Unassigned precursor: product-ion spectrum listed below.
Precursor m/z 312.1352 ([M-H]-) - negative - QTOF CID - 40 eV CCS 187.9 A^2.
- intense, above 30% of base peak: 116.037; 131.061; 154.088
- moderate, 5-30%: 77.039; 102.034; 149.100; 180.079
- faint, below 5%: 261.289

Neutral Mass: 313.1426
Precursor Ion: C17H18N3O3-
Fragments: 154.088 C8H12NO2-; 131.061 C8H7N2-; 116.037 C4H6NO3-; 102.034 C7H4N-; 77.039 C6H5-
Formula: C17H19N3O3
Rdbe: 10
Groups: carboxylic acid; amide; benzene ring; pyrrolidine; pyrazole
Smiles: O=C(O)C1CN(C(=O)Cn2ncc3ccccc32)CC1C1CC1
